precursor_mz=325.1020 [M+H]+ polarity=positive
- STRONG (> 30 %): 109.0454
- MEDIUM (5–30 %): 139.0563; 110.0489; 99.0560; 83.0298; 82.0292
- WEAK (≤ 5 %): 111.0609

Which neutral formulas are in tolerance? C9H17ClN6O5 (-0.5 ppm), C15H17FN2O3S (+1.0 ppm), C13H19F3N2S2 (+1.7 ppm), C8H20ClF2N4O3P (+5.4 ppm); 73 CHNOPSFCl formulas within 10 ppm
Elemental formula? C15H17FN2O3S
Which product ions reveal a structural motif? 109.0454 = fluorobenzyl
Translate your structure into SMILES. COc1ccc(F)cc1CSC(C)C(=O)Nc1cc(C)no1
Give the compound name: 2-{[(5-fluoro-2-methoxyphenyl)methyl]sulfanyl}-N-(3-methyl-1,2-oxazol-5-yl)propanamide
MS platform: Bruker timsTOF Pro 2
Collision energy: 60 eV
CCS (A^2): 166.2
